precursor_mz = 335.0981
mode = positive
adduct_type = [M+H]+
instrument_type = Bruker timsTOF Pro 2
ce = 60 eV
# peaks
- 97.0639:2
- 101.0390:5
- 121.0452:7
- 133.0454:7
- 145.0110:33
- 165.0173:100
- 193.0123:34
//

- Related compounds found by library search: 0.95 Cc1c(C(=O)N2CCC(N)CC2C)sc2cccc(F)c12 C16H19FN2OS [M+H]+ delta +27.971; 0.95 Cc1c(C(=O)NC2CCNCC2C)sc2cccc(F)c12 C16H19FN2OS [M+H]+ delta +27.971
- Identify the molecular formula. C15H15FN4O2S
- What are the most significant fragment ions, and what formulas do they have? 193.0123 C10H6FOS+; 165.0173 C9H6FS+; 145.0110 C9H5S+
- Which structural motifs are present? amide; alcohol; benzene ring; thiophene; aryl fluoride
- Which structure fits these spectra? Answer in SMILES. N(C(=O)c1sc2cccc(F)c2c1C)C(CO)c1n[nH]c(C)n1
